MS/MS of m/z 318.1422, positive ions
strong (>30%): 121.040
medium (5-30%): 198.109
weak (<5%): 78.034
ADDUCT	[M+H]+
FORMULA	C17H17F2N3O
FRAGMENTS	198.109 C11H14F2N+, 121.040 C6H5N2O+
SMILES	O=C(Nc1cccnc1)N1CCC(c2ccc(F)c(F)c2)CC1
INSTRUMENT	Bruker timsTOF Pro 2
COLLISION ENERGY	40 eV
CCS	182.6
